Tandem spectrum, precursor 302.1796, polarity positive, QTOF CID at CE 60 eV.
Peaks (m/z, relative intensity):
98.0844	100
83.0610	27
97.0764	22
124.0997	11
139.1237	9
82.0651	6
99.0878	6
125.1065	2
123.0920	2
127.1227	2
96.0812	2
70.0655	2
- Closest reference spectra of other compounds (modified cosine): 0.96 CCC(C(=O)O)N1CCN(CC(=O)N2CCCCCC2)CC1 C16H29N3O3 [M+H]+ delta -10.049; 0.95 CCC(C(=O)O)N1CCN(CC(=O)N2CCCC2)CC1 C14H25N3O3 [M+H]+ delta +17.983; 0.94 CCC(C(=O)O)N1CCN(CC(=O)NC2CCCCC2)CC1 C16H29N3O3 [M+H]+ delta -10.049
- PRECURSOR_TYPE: [M+H]+
- Candidate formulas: C11H26F2N3O2P (-2.5 ppm), C13H21F2N5O (+3.0 ppm), C13H24FN5S (-4.4 ppm), C16H20FN5 (+6.8 ppm); 12 CHNOPSFCl formulas within 10 ppm
- Which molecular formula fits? C13H21F2N5O
- What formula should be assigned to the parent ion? C13H22F2N5O+
- Interpreted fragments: 139.1237 C8H15N2+; 98.0844 C5H10N2+; 97.0764 C5H9N2+; 83.0610 C4H7N2+; 82.0651 C5H8N+
- Substructure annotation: amide, tertiary amine, piperazine, imidazole
- 2D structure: CCC(C(N)=O)N1CCN(Cc2nccn2C(F)F)CC1
